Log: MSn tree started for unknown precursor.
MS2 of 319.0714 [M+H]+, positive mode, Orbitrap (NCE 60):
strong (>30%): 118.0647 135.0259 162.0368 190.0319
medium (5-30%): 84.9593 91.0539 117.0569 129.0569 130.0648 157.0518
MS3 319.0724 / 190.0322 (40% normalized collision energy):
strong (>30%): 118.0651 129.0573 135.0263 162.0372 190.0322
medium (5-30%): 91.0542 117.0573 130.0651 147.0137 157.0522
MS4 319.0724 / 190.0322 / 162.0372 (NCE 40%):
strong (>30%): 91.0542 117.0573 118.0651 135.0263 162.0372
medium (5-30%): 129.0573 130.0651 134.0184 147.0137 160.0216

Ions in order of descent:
C13H14F3N2O2S+, minus C3H6F3NO gives C10H8NOS+, minus CO gives C9H8NS+
1. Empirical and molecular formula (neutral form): C13H13F3N2O2S
2. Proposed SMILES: Cc1ccc(-c2c[nH]cc2C(=O)NCC(O)C(F)(F)F)s1
